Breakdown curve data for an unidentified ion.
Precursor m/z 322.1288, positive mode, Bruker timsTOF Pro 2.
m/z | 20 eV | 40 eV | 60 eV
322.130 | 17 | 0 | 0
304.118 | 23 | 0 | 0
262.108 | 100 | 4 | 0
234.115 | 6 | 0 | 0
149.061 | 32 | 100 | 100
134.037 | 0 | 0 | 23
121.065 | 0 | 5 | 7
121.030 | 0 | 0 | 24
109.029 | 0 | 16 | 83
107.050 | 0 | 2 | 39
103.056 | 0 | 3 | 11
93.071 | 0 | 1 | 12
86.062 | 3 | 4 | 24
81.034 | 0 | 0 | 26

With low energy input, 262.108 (C14H16NO4+) is the prominent product ion; with high energy input, 149.061 (C9H9O2+) is.
{"adduct": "[M+H]+", "fragments": "304.118 C16H18NO5+, 262.108 C14H16NO4+, 149.061 C9H9O2+, 134.037 C8H6O2+, 121.030 C7H5O2+, 109.029 C6H5O2+, 107.050 C7H7O+, 103.056 C8H7+", "formula": "C16H19NO6", "smiles": "CC1Oc2ccccc2OC1C(=O)N1CCOCC1CC(=O)O", "name": "2-[4-(3-methyl-2,3-dihydro-1,4-benzodioxine-2-carbonyl)morpholin-3-yl]acetic acid"}
